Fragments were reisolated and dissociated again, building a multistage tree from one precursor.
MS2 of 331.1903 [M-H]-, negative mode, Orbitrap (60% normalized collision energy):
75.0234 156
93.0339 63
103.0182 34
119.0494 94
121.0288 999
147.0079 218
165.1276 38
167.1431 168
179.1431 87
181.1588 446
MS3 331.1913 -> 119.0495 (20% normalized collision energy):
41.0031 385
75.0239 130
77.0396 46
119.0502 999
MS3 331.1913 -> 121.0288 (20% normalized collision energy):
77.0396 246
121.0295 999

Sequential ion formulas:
C20H27O4- -(C12H20O3)-> C8H7O-
C20H27O4- -(C13H22O2)-> C7H5O2-
1. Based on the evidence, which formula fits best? C20H28O4
2. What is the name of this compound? 2-{[1-(4-butylcyclohexyl)ethoxy]carbonyl}benzoic acid
3. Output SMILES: O=C(O)c1ccccc1C(=O)OC(C)C1CCC(CCCC)CC1
